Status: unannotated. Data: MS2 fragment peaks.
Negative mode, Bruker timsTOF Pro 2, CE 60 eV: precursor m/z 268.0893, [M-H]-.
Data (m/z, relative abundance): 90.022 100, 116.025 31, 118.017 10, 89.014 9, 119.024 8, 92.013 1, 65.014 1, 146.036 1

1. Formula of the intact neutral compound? C15H12FN3O
2. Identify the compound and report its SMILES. N#Cc1cc(C(=O)N2CCC2c2ccccc2F)c[nH]1
